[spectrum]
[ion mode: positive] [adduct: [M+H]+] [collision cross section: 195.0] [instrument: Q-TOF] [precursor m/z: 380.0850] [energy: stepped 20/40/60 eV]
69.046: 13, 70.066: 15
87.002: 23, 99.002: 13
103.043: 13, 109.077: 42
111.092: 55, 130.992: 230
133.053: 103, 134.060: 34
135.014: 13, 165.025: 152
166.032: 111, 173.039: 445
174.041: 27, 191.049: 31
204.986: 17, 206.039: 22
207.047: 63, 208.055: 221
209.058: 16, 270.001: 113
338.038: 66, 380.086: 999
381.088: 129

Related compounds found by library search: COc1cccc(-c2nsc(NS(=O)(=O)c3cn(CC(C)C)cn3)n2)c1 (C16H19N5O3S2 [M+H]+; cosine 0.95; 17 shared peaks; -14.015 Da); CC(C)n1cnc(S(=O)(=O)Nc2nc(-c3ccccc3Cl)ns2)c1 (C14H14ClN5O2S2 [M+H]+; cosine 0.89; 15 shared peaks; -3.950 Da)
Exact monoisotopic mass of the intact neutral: 379.0773
What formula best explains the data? C15H17N5O3S2
rdbe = 10
Name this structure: N-[3-(3-methoxyphenyl)-1,2,4-thiadiazol-5-yl]-1-(propan-2-yl)-1H-imidazole-4-sulfonamide
Annotation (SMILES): COc1cccc(-c2nsc(NS(=O)(=O)c3cn(C(C)C)cn3)n2)c1
